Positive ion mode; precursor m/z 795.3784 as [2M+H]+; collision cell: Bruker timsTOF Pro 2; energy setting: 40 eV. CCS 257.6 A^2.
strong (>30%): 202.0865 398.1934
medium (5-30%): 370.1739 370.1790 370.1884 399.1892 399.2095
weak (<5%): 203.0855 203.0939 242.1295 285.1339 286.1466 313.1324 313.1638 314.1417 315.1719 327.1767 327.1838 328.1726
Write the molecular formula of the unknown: C19H23N7O3
Fragmentation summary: 398.1934 C19H24N7O3+; 202.0865 C12H12NO2+
Structure, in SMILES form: C1CN(C(=O)Cn2cnnn2)CCN1C(=O)c1ccc(CN2CCCC2=O)cc1
